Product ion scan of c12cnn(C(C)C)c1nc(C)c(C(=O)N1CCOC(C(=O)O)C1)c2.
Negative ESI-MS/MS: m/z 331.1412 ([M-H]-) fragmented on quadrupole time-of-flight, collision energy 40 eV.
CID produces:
131.0486   8%, 132.0566   22% <C7H6N3->, 174.1034   100% <C10H12N3->, 176.1251   2%, 218.0926   4%, 243.1254   13%, 261.1322   5% <C13H17N4O2->, 273.0974   3% <C13H13N4O3->
Collision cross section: 184.3
